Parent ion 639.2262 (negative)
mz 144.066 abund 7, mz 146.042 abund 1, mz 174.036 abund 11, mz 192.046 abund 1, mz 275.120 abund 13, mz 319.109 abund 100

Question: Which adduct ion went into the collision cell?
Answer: [2M-H]-
Question: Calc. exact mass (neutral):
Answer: 320.1172
Question: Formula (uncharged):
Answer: C16H17FN2O4
Question: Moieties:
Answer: carboxylic acid, amide, benzene ring, indole, morpholine, aryl fluoride
Question: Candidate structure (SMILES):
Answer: O=C(O)CC1CN(C(=O)Cc2c[nH]c3cc(F)ccc23)CCO1
Question: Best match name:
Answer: 2-{4-[2-(6-fluoro-1H-indol-3-yl)acetyl]morpholin-2-yl}acetic acid
Question: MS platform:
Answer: Bruker timsTOF Pro 2
Question: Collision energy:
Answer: 40 eV
Question: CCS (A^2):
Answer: 243.7
